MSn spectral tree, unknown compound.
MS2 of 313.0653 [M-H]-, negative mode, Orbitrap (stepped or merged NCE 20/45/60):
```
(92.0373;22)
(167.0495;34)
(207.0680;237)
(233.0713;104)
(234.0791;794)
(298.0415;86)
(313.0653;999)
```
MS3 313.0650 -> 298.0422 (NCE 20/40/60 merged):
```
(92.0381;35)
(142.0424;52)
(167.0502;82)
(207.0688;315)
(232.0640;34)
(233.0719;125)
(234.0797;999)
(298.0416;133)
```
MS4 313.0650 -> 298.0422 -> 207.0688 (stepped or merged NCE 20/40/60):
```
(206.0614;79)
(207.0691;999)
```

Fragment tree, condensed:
C16H13N2O3S- -(CH3)-> C15H10N2O3S-
Question: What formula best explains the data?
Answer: C16H14N2O3S
Question: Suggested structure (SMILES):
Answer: COc1ccc(S(=O)(=O)Nc2ccncc2)c2ccccc12
Question: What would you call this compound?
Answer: 4-methoxy-N-(pyridin-4-yl)naphthalene-1-sulfonamide
